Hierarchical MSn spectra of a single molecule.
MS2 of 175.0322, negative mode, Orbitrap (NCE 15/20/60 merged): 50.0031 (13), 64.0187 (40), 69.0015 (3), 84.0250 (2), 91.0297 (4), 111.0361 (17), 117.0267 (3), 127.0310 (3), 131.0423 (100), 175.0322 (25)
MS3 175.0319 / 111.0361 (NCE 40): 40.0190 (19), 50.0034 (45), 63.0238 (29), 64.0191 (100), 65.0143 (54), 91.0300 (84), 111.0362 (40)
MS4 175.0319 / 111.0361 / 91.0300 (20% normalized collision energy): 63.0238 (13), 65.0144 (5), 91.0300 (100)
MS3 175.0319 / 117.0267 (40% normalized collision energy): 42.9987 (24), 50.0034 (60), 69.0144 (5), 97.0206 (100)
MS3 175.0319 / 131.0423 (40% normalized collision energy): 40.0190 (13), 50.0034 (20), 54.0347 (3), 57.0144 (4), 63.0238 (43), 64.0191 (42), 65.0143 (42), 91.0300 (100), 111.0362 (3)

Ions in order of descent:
C6H5F2N2O2-, minus CHFO2 gives C5H4FN2-, minus FH gives C5H3N2-
C6H5F2N2O2-, minus C2H2O2 gives C4H3F2N2-
C6H5F2N2O2-, minus CO2 gives C5H5F2N2-
Question: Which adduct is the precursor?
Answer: [M-H]-
Question: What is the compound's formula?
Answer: C6H6F2N2O2
Question: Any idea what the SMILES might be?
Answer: Cn1ncc(C(=O)O)c1C(F)F
Question: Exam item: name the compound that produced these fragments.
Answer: 5-(difluoromethyl)-1-methyl-1H-pyrazole-4-carboxylic acid
